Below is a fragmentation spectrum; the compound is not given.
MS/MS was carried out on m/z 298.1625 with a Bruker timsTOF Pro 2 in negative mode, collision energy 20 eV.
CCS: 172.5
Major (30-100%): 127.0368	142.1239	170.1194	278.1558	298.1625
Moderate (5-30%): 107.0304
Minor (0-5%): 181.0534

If [M-H]- is correct, the neutral compound is 298.1625 + 1.0073 = 299.1698 Da.
10 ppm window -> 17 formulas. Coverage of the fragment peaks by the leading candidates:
C16H23F2NO2 +0.3 ppm, 99%
C9H23F2N7S -2.0 ppm, 54%
C11H21N7O3 -2.7 ppm, 79%
C13H24F3NO3 -3.5 ppm, 54%
C11H26FN3O3S +6.3 ppm, 71%
The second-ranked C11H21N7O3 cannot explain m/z 278.1558, whereas C16H23F2NO2 assigns it as C16H21FNO2-.
Formula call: C16H23F2NO2 | +0.3 ppm | RDBE 5
Here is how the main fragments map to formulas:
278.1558 C16H21FNO2-, loss of hydrogen fluoride (FH)
170.1194 C9H16NO2-, loss of C7H6F2
142.1239 C8H16NO-, loss of C8H6F2O
127.0368 C7H5F2-, loss of C9H17NO2
107.0304 C7H4F-, loss of C9H18FNO2
Substructures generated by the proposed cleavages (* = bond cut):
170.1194 *C(=O)NCC(CC)(CC)CCO
142.1239 *NCC(CC)(CC)CCO
127.0368 *c1cc(C)c(F)cc1F
Structure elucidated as CCC(CC)(CCO)CNC(=O)c1cc(C)c(F)cc1F; its formula is C16H23F2NO2.
